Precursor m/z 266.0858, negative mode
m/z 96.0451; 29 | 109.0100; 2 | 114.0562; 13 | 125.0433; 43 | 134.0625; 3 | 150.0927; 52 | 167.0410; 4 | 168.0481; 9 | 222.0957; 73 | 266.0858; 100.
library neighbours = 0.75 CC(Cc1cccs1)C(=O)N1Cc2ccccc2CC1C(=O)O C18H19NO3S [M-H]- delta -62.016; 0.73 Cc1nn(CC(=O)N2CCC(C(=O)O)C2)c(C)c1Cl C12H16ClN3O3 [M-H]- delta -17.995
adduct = [M-H]-
candidate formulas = C13H17NO3S (+0.6 ppm), C10H15F2NO5 (+4.7 ppm), C12H20Cl2FN (-9.8 ppm); 19 CHNOPSFCl formulas within 10 ppm
formula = C13H17NO3S
fragments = 222.0957 C12H16NOS-; 150.0927 C9H12NO-; 125.0433 C7H9S-
smiles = CC(Cc1cccs1)C(=O)N1CCC(C(=O)O)C1
instrument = Bruker timsTOF Pro 2
collision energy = stepped 20/40/60 eV
ccs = 175.5
